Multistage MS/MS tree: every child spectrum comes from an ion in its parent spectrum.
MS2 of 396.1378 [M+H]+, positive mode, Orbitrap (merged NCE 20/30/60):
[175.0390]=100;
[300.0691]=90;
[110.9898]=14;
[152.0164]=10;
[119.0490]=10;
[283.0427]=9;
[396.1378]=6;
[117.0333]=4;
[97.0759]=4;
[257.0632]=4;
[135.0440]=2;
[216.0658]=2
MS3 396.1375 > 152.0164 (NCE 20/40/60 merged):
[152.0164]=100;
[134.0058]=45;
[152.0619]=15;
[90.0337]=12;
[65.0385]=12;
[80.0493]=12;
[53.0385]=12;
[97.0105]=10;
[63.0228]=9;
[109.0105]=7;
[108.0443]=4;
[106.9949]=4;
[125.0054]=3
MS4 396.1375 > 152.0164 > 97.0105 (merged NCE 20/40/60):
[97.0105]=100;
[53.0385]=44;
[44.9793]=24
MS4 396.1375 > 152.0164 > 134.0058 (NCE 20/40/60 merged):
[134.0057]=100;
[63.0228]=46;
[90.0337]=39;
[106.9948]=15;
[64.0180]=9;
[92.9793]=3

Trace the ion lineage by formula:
C21H22N3O3S+ -(C14H16N2O2)-> C7H6NOS+ -(C2HNO)-> C5H5S+
C21H22N3O3S+ -(C14H16N2O2)-> C7H6NOS+ -(H2O)-> C7H4NS+
FORMULA: C21H21N3O3S
SMILES: COc1cccc2cc(C(=O)NCC(c3ccsc3)n3nc(C)cc3C)oc12
